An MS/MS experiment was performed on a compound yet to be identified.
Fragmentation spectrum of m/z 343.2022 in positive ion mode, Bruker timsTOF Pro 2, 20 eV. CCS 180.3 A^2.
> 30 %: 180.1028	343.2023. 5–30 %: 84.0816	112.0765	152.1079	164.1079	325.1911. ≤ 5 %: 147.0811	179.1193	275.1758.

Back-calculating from [M+H]+, 343.2022 - 1.0073 yields a neutral mass of 342.1949 Da.
My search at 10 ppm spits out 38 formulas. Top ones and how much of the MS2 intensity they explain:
C20H26N2O3 +1.7 ppm, 100%
C15H27ClN6O +4.2 ppm, 100%
C14H27N6O2P +4.7 ppm, 100%
C13H23FN8O2 +6.2 ppm, 100%
C16H22N8O +9.5 ppm, 100%
Tie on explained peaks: C20H26N2O3 vs C16H22N8O. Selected C20H26N2O3 at +1.7 ppm, RDBE 9.
Explained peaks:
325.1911 C20H25N2O2+, loss of water (H2O)
180.1028 C10H14NO2+, loss of C10H13NO
164.1079 C10H14NO+, loss of C10H13NO2
152.1079 C9H14NO+, loss of C11H13NO2
112.0765 C6H10NO+, loss of C14H17NO2
84.0816 C5H10N+, loss of C15H17NO3; tetrahydropyridinium (piperidine type)
Putative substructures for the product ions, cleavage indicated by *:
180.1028 *C(=O)C1CCCN(C(=O)C2CC2)C1
164.1079 *NC1(c2cccc(OC)c2)CC1
152.1079 *C1CCCN(C(=O)C2CC2)C1
84.0816 *C1CCCN(*)C1
Pretty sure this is 1-cyclopropanecarbonyl-N-[1-(3-methoxyphenyl)cyclopropyl]piperidine-3-carboxamide, C20H26N2O3, SMILES COc1cccc(C2(NC(=O)C3CCCN(C(=O)C4CC4)C3)CC2)c1.
